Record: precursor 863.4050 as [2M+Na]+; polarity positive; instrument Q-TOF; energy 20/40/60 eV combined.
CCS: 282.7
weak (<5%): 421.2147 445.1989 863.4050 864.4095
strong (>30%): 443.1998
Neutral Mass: 420.2083
Formula: C22H32N2O4S
